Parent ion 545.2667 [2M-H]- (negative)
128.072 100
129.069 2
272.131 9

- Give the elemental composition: C16H19NO3
- Label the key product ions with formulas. 272.131 C16H18NO3-, 128.072 C6H10NO2-
- Functional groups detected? carboxylic acid; amide; benzene ring
- Annotated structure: O=C(NC1(C(=O)O)CCCC1)C1CCc2ccccc21
- MS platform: Bruker timsTOF Pro 2
- CE: 60 eV
- CCS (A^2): 240.6
